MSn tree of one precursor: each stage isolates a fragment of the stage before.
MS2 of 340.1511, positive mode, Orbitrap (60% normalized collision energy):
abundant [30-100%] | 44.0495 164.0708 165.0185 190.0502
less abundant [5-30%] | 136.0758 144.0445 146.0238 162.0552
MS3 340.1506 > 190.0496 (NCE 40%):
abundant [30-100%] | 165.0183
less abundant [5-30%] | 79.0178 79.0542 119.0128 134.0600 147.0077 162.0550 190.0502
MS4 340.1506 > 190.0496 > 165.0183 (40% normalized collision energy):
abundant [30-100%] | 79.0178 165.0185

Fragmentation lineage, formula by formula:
C15H22N3O6+ -(C5H14N2O3)-> C10H8NO3+
1. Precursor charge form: [M+H]+
2. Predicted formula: C15H21N3O6
3. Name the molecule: LM 22A4
4. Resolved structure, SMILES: C(CO)NC(=O)c1cc(C(=O)NCCO)cc(C(=O)NCCO)c1
